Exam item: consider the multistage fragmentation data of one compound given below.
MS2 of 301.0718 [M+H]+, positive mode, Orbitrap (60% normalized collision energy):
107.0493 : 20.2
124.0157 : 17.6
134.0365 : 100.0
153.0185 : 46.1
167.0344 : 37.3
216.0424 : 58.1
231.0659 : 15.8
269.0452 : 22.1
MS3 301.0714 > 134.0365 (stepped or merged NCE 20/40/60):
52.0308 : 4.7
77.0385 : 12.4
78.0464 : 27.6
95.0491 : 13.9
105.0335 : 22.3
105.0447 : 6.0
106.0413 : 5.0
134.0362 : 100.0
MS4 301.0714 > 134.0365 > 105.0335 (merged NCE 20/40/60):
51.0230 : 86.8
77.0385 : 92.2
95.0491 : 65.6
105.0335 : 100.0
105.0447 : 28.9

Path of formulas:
C16H13O6+ -(C8H7O4)-> C8H6O2+ -(CHO)-> C7H5O+
- Which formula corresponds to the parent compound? C16H12O6
- Superclass/class: Isoflav-2-enes
- What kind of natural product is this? Shikimates and Phenylpropanoids; Isoflavonoids
- Proposed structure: COc1cc(O)cc2occ(-c3ccc(O)cc3O)c(=O)c12
- Compound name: Barpisoflavone A
